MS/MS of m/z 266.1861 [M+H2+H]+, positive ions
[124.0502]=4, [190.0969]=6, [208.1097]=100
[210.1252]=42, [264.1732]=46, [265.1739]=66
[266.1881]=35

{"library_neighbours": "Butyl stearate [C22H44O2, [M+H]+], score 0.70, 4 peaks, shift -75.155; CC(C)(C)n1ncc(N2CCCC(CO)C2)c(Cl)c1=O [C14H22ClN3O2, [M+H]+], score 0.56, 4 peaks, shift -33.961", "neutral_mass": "263.1634", "candidate_formulas": "C14H21N3O2 (-0.8 ppm), C12H26NO3P (-7.1 ppm), C10H17N9 (+9.4 ppm); 9 CHNOPSFCl formulas within 10 ppm", "formula": "C14H21N3O2", "fragments": "210.1252 C10H16N3O2+, 208.1097 C10H14N3O2+, 190.0969 C10H12N3O+", "neutral_losses": "C4H8 (butene) to 210.1252", "groups": "alcohol, pyrrolidine", "name": "5-[6-(2-methylpropoxy)pyrazin-2-yl]-5-azaspiro[2.4]heptan-7-ol", "smiles": "CC(C)COc1cncc(N2CC(O)C3(CC3)C2)n1", "instrument": "Bruker timsTOF Pro 2", "collision_energy": "20 eV", "ccs": "170.5"}
